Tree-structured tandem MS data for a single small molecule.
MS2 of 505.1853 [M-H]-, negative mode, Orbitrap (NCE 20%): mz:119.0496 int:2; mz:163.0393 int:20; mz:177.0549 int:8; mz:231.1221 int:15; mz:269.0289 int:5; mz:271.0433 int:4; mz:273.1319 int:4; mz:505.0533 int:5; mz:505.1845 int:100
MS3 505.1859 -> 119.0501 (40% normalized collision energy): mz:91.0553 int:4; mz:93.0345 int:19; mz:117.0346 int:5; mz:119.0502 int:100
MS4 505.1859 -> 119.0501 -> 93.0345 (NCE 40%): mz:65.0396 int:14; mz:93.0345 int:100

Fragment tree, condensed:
C29H29O8- -(C21H22O7)-> C8H7O- -(C2H2)-> C6H5O-
1. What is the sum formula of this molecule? C29H30O8
2. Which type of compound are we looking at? Furanoid lignans / Tetrahydrofuran lignans
3. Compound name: Lariciresinol p-coumarate
4. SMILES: COc1cc(CC2COC(c3ccc(O)c(OC)c3)C2COC(=O)C=Cc2ccc(O)cc2)ccc1O
5. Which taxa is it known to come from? Larix gmelinii
